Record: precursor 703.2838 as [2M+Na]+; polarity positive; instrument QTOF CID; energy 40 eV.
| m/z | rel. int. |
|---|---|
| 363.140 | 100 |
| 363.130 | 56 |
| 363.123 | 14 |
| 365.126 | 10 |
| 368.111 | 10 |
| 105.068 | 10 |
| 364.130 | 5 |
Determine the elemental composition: C16H24N2O4S. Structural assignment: O=S(=O)(Cc1ccccc1C)NC1CCN(C(=O)COC)CC1.
